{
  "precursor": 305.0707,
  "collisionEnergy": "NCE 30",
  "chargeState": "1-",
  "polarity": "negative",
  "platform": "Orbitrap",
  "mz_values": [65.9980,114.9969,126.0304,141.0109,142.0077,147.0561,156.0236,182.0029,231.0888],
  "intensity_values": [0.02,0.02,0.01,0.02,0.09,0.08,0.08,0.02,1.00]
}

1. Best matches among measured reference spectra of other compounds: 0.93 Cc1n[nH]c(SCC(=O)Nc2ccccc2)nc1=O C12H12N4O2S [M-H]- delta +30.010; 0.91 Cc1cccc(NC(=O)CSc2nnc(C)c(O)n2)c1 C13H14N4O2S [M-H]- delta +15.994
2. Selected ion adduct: [M-H]-
3. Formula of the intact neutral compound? C13H14N4O3S
4. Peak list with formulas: 156.0236 C5H6N3OS-; 142.0077 C4H4N3OS-
5. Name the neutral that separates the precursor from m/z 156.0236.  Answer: C8H7NO2
6. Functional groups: amide; methoxy; thioether; benzene ring; pyrimidine
7. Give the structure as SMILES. COc1cccc(NC(=O)CSc2nc(=O)cc(N)[nH]2)c1
